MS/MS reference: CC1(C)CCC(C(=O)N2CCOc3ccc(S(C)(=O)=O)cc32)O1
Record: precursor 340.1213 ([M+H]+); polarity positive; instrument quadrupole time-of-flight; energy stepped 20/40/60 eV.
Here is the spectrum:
intense (> 30 %)	81.0705, 99.0811
moderate (5–30 %)	79.0548, 135.0687, 175.0642, 212.0375, 214.0538, 340.1216
CCS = 179.0
